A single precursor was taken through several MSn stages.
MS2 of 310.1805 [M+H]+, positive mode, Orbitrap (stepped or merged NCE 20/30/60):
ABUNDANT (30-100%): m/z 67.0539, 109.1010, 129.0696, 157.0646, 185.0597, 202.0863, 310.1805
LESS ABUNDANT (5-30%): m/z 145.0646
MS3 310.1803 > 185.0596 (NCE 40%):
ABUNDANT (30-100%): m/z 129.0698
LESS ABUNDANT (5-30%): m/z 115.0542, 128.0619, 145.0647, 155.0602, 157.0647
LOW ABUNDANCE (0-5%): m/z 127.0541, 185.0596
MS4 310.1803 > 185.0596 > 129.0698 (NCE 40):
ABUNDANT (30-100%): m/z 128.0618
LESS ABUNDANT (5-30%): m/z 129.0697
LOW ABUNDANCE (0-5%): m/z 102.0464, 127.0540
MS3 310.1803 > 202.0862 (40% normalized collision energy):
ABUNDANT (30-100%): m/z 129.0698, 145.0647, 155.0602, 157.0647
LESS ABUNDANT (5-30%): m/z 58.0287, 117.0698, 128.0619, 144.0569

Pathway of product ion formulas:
C20H24NO2+ -(C8H15N)-> C12H9O2+ -(C2O2)-> C10H9+
C20H24NO2+ -(C8H12)-> C12H12NO2+
{"formula": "C20H23NO2", "smiles": "O=C(COc1ccc2ccccc2c1)NCCC1=CCCCC1"}
